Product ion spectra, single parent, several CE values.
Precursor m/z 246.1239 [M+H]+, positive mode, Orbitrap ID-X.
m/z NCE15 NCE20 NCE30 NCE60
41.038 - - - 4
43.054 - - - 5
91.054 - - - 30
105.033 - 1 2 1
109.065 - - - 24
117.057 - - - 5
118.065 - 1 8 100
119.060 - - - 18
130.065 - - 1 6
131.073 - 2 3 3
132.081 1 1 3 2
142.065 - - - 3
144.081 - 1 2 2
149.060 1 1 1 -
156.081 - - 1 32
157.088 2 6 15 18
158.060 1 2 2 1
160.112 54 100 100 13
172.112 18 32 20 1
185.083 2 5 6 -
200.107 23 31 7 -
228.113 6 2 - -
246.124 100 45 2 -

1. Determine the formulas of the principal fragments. 91.054 C7H7+
2. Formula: C13H15N3O2
3. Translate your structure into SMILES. Cc1ccc(-n2nnc(C(=O)O)c2C(C)C)cc1
